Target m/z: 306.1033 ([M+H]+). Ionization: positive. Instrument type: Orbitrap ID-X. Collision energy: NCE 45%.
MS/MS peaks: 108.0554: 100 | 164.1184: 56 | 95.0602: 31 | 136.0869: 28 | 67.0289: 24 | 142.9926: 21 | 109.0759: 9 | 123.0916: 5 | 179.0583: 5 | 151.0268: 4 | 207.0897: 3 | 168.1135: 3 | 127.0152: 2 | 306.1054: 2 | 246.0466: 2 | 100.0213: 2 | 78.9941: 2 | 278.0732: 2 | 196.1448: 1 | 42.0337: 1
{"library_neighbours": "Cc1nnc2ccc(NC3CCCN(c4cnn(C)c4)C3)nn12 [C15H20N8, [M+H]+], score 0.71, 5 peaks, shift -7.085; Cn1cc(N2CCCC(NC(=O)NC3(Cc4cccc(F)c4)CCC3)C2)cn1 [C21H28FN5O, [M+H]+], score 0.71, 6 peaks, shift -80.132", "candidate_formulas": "C11H20N3O3PS (-0.9 ppm), C8H18F3N5S2 (+1.5 ppm), C13H21ClNO3P (+4.1 ppm); 25 CHNOPSFCl formulas within 5 ppm", "formula": "C11H20N3O3PS", "fragments": "164.1184 C9H14N3+; 142.9926 C2H8O3PS+; 136.0869 C7H10N3+; 95.0602 C5H7N2+", "class": "Organic thiophosphoric acids and derivatives / Thiophosphoric acid esters", "smiles": "CCN(CC)c1nc(C)cc(OP(=S)(OC)OC)n1", "name": "Pirimiphos-methyl"}
